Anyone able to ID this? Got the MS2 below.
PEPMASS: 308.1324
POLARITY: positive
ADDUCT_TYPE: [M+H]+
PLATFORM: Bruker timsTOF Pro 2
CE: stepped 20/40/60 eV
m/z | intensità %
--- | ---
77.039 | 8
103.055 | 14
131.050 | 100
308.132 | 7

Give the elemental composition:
C16H21NO3S
Write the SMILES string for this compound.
CC1(C)CCN(Cc2coc3ccccc23)CCS1(=O)=O
